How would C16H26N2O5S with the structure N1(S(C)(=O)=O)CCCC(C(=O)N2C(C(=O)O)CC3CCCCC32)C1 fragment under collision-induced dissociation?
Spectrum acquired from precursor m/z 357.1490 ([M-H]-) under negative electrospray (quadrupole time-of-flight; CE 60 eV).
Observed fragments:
Dominant, above 30% of base peak: m/z 168.1027
Intermediate, 5-30%: m/z 78.9859,93.9965,120.0115
Minor, below 5%: m/z 63.9621,78.9731,122.0971,162.0601,206.1554
